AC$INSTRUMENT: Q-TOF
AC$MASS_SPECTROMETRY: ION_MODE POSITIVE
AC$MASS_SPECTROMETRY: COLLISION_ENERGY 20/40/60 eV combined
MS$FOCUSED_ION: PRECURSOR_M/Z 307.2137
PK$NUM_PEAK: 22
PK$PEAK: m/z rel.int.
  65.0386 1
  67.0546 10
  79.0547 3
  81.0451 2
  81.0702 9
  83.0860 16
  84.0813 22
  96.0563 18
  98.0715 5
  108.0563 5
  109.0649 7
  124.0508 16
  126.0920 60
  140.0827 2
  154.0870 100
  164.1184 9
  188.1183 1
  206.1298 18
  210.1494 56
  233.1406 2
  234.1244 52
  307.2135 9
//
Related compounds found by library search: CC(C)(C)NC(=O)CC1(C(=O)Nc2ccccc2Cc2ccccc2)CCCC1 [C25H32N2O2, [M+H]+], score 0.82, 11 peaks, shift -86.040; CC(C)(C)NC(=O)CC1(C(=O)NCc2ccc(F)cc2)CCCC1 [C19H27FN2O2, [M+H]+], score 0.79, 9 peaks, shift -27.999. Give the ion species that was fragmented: [M+H]+. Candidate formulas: C16H26N4O2 (+2.8 ppm), C15H30O6 (+7.1 ppm), C13H30N4O2S (-8.2 ppm); 11 CHNOPSFCl formulas within 10 ppm. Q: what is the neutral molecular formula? C16H26N4O2. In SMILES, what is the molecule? Cn1cc(NC(=O)C2(CC(=O)NC(C)(C)C)CCCC2)cn1.
